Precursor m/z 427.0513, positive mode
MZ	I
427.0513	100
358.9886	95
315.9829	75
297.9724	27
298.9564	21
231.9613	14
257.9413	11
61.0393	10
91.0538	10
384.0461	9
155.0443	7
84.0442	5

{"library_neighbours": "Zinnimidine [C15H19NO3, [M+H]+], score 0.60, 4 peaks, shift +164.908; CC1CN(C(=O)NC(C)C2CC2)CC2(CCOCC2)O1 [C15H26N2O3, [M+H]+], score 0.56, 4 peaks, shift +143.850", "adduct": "[M+H]+", "formula": "C17H19IN2O3", "diagnostic_ions": "91.0538 = benzyl/tropylium", "smiles": "CC1=C(C(=O)OC2CCCC2)C(c2cccc(I)c2)NC(=O)N1", "name": "cyclopentyl 4-(3-iodophenyl)-6-methyl-2-oxo-1,2,3,4-tetrahydropyrimidine-5-carboxylate", "instrument": "Orbitrap ID-X", "collision_energy": "NCE 20%"}
